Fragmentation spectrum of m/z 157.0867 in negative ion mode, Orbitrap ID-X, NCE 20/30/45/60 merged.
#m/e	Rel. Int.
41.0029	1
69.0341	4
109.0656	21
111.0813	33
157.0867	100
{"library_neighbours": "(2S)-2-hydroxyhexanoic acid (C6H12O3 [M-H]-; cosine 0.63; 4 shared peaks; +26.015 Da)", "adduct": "[M-H]-", "formula": "C8H14O3", "fragments": "111.0813 C7H11O-; 109.0656 C7H9O-; 69.0341 C4H5O-", "neutral_losses": "CH2O2 (formic acid (or H2O + CO)) to 111.0813", "name": "1-hydroxy-4-methylcyclohexane-1-carboxylic acid", "smiles": "CC1CCC(O)(C(=O)O)CC1"}
